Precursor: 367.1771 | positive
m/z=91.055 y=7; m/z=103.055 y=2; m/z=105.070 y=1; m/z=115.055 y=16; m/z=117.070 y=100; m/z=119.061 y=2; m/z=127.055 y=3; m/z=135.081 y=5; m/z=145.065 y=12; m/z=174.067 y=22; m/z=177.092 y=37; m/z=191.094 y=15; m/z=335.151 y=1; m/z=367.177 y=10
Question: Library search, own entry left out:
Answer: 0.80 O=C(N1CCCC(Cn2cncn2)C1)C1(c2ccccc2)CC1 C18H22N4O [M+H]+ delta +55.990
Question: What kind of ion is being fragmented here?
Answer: [M+H]+
Question: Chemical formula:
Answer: C20H22N4O3
Question: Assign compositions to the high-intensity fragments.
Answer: 191.094 C9H11N4O+; 177.092 C11H13O2+; 174.067 C9H8N3O+; 117.070 C9H9+; 115.055 C9H7+
Question: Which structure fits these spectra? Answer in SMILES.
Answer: COC(=O)CCC(NC(=O)c1cn2cc(CN)ccc2n1)c1ccccc1
Question: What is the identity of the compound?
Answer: methyl 4-{[6-(aminomethyl)imidazo[1,2-a]pyridin-2-yl]formamido}-4-phenylbutanoate
Question: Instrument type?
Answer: Bruker timsTOF Pro 2
Question: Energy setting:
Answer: 20/40/60 eV combined
Question: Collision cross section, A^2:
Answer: 193.6
